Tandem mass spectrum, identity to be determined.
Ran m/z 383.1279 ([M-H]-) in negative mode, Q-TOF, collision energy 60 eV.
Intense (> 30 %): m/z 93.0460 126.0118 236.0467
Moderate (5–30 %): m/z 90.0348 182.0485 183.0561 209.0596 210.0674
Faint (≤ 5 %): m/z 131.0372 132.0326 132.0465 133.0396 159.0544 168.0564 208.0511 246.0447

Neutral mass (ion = [M-H]-): 383.1279 + 1.0073 = 384.1352 Da.
129 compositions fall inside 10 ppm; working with C20H21ClN4O2 (-0.3 ppm; RDBE 12).
Assign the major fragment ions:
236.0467 C13H6N3O2-, loss of C7H14ClN
210.0674 C12H8N3O-, loss of C8H12ClNO
208.0511 C12H6N3O-, loss of C8H14ClNO
126.0118 C6H5ClN-, loss of C14H15N3O2
93.0460 C5H5N2-, loss of C15H15ClN2O2
90.0348 C6H4N-, loss of C14H16ClN3O2
Suggested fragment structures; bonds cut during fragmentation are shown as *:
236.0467 *C(=O)Nc1ccc(C(=O)Nc2cccnc2)c(*)c1
210.0674 *Nc1ccc(C(=O)Nc2cccnc2)c(*)c1
208.0511 *Nc1ccc(C(=O)Nc2cccnc2)c(*)c1
126.0118 *Nc1ccc(*)c(Cl)c1
The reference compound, O=C(Nc1cccnc1)c1ccc(NC(=O)C2CC23CCNCC3)cc1Cl, has the formula C20H21ClN4O2.
Isomers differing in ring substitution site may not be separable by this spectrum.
